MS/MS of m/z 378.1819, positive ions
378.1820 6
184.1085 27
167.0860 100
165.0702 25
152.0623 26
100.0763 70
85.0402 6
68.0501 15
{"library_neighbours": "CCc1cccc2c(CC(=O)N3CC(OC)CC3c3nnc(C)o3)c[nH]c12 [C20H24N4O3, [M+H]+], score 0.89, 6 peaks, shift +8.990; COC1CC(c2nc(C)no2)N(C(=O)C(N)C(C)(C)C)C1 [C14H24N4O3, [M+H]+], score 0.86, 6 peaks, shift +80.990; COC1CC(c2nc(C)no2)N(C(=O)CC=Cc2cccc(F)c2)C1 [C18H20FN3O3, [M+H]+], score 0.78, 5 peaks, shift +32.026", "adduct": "[M+H]+", "formula": "C22H23N3O3", "precursor_ion": "C22H24N3O3+", "fragments": "184.1085 C8H14N3O2+, 167.0860 C13H11+, 100.0763 C5H10NO+", "smiles": "COC1CC(c2nnc(C)o2)N(C(=O)C(c2ccccc2)c2ccccc2)C1", "instrument": "Bruker timsTOF Pro 2", "collision_energy": "20/40/60 eV combined", "ccs": "190.6"}
